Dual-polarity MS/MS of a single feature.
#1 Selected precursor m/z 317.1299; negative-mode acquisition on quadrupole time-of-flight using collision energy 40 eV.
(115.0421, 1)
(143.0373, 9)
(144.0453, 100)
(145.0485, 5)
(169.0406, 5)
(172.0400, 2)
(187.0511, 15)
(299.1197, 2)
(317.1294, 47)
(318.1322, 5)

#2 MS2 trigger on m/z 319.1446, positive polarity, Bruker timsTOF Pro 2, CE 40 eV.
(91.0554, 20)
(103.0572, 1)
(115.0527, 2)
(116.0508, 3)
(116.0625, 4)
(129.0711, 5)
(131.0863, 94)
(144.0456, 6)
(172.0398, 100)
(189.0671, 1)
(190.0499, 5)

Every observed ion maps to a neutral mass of 318.1372 from 317.1299 as [M-H]-; 318.1373 from 319.1446 as [M+H]+.
{"formula": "C20H18N2O2", "fragments": "from the [M+H]+ precursor, 172.0398 C10H6NO2+, 144.0456 C9H6NO+, 131.0863 C10H11+, 129.0711 C10H9+, 91.0554 C7H7+", "smiles": "c1[nH]c2ccccc2c(=O)c1C(=O)NC1c2ccccc2CC1C", "name": "N-(2-methyl-2,3-dihydro-1H-inden-1-yl)-4-oxo-1,4-dihydroquinoline-3-carboxamide"}
